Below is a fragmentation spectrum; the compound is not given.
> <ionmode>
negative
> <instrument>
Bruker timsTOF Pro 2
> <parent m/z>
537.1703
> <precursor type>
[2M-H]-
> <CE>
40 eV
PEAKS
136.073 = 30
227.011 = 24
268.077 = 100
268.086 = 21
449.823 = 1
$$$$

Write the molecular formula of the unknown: C10H14F3NO4
Compound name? (2R)-1-[2-(2,2,2-trifluoroethoxy)acetyl]piperidine-2-carboxylic acid
Deduced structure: O=C(O)C1CCCCN1C(=O)COCC(F)(F)F
